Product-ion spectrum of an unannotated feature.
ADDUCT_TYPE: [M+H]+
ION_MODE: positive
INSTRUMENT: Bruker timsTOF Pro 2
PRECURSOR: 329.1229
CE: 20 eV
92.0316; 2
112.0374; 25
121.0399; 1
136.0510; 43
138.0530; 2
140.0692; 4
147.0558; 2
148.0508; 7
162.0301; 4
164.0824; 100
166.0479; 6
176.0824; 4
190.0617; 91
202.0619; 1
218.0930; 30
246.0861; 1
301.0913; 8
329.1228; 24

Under [M+H]+, neutral M equals 329.1229 - 1.0073 = 328.1156 Da.
59 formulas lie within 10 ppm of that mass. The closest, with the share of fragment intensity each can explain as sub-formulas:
C10H17N8O3P -1.5 ppm, 100%
C11H17ClN8O2 -2.1 ppm, 100%
C14H15F3N4O2 +2.8 ppm, 100%
C12H12N10O2 +3.5 ppm, 100%
C16H16N4O4 -4.7 ppm, 100%
Explained-intensity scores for C14H15F3N4O2 and C12H12N10O2 are indistinguishable; the molecular formula is C14H15F3N4O2 (+2.8 ppm, RDBE 8).
Diagnostic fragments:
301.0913 C12H12F3N4O2+, loss of ethylene (C2H4)
218.0930 C11H12N3O2+, loss of C3H4F3N
190.0617 C9H8N3O2+, loss of C5H8F3N
162.0301 C7H4N3O2+, loss of C7H12F3N
148.0508 C7H6N3O+, loss of C7H10F3NO
140.0692 C5H9F3N+, loss of C9H7N3O2
136.0510 C6H6N3O+, loss of C8H10F3NO
112.0374 C3H5F3N+, loss of C11H11N3O2
For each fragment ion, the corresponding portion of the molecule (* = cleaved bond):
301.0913 *Oc1ncccc1-c1noc(C2CN(CC(F)(F)F)C2)n1
190.0617 *c1nc(-c2cccnc2OCC)no1
162.0301 *Oc1ncccc1-c1noc(*)n1
148.0508 *c1nc(-c2cccnc2*)no1
Compound: CCOc1ncccc1-c1noc(C2CN(CC(F)(F)F)C2)n1; Formula: C14H15F3N4O2
